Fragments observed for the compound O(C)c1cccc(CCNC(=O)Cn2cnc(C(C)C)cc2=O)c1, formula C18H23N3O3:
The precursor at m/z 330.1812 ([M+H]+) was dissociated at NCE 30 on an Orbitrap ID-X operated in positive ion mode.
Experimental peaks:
110.0596 | 0.04
123.0437 | 0.62
125.0706 | 0.16 "C6H9N2O+"
135.0801 | 0.03 "C9H11O+"
139.0863 | 0.07 "C7H11N2O+"
151.0865 | 0.03 "C8H11N2O+"
161.0959 | 0.04
169.0971 | 0.14
179.0815 | 1.00 "C9H11N2O2+"
206.1178 | 0.14
220.0969 | 0.08
330.1803 | 0.08 "C18H24N3O3+"
